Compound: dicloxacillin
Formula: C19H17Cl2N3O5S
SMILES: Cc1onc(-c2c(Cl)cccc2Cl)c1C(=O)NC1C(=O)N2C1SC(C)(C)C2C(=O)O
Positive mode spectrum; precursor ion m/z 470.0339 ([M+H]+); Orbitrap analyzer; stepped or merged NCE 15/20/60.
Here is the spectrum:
```
87.026|5
114.037|63
160.043|100
183.972|4
195.972|5
197.987|22
211.967|17
311.000|24
```
